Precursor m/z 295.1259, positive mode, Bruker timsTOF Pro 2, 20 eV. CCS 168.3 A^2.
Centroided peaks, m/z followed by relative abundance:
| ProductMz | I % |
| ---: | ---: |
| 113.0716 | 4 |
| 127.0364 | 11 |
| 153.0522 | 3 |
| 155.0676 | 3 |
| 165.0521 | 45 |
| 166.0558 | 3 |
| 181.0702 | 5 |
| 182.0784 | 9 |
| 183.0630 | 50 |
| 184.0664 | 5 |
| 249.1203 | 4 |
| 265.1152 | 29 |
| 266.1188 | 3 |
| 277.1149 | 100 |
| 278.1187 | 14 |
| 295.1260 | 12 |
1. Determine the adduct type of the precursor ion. [M+H]+
2. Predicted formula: C15H16F2N2O2
3. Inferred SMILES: CC(C)(C#N)C(=O)NC1CCOC1c1ccc(F)c(F)c1
4. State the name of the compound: rac-2-cyano-N-[(2R,3S)-2-(3,4-difluorophenyl)oxolan-3-yl]-2,2-dimethylacetamide
